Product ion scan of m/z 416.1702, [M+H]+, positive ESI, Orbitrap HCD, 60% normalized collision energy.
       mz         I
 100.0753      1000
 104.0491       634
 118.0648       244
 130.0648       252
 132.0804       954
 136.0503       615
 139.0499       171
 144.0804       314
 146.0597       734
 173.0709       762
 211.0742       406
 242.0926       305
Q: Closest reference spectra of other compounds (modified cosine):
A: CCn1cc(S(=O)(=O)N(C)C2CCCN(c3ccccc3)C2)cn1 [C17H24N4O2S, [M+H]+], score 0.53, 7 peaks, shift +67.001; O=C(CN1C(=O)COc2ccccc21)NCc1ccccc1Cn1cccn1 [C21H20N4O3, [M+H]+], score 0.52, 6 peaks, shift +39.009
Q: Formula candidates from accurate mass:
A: C13H27FN5O7P (-0.7 ppm), C12H27Cl2F4N7 (-2.9 ppm), C23H21N5O3 (-3.7 ppm); 66 CHNOPSFCl formulas within 5 ppm
Q: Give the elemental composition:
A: C23H21N5O3
Q: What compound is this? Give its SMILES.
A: COCc1cc2nn(CC(=O)N3CCc4ccccc43)c(=O)n2c(-c2ccccc2)n1
